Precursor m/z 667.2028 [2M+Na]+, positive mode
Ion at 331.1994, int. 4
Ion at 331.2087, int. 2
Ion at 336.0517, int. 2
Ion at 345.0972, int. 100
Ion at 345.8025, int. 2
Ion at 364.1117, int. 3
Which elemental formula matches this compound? C17H14N4O3. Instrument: Bruker timsTOF Pro 2. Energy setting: 20 eV. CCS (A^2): 251.9.
